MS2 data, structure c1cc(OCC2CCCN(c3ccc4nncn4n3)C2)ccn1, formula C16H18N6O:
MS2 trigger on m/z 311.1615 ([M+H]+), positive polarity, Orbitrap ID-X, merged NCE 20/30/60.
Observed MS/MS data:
* 216.1245 -> 100
* 162.0774 -> 77
* 311.1606 -> 17
* 148.0619 -> 8
* 96.0444 -> 4
* 121.0509 -> 3
* 81.0698 -> 2
